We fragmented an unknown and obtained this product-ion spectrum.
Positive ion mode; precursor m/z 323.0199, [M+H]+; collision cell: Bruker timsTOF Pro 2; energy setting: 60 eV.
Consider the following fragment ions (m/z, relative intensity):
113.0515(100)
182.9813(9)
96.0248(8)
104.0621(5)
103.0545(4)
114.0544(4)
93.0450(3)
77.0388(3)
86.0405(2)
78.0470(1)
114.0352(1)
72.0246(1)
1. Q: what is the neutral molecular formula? C14H12BrFN2O
2. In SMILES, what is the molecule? Cc1ccc(CC(=O)Nc2ccncc2F)cc1Br
3. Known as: 2-(3-bromo-4-methylphenyl)-N-(3-fluoropyridin-4-yl)acetamide
